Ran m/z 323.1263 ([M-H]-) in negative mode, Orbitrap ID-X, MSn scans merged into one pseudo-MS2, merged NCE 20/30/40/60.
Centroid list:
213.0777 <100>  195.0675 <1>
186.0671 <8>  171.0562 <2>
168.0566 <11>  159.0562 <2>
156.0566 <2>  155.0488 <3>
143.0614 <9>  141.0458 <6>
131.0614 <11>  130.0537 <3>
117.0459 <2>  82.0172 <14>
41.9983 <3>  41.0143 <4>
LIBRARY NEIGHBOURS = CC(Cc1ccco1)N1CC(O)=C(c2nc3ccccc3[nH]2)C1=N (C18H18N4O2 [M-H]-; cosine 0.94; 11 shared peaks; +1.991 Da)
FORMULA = C16H16N6O2
GROUPS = benzene ring; imidazole
SMILES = Cc1noc(CCN2CC(O)=C(c3nc4ccccc4[nH]3)C2=N)n1
